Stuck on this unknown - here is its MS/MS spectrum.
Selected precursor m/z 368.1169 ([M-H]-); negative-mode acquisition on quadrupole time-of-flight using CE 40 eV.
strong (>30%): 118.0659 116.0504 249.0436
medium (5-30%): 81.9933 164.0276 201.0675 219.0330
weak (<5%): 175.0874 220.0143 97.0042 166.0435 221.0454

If [M-H]- is correct, the neutral compound is 368.1169 + 1.0073 = 369.1242 Da.
There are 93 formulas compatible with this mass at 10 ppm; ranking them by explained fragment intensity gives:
C18H16FN5O3 +1.2 ppm, 100%
C12H17FN9O2P +4.0 ppm, 100%
C21H15N5O2 +4.3 ppm, 100%
C20H20ClN3O2 -0.6 ppm, 99%
Fragment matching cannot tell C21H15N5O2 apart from C20H20ClN3O2; the correct formula is C20H20ClN3O2 (-0.6 ppm, RDBE 12).
Which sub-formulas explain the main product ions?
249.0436 C12H10ClN2O2-, loss of C8H9N
219.0330 C11H8ClN2O-, loss of C9H11NO
201.0675 C11H9N2O2-, loss of C9H10ClN
164.0276 C9H7ClN-, loss of C11H12N2O2
118.0659 C8H8N-, loss of C12H11ClN2O2
116.0504 C8H6N-, loss of C12H13ClN2O2
81.9933 C3NO2-, loss of C17H19ClN2
ID: O=C(NCC(=O)N1CCc2ccccc21)N1CCc2cc(Cl)ccc2C1  FORMULA: C20H20ClN3O2
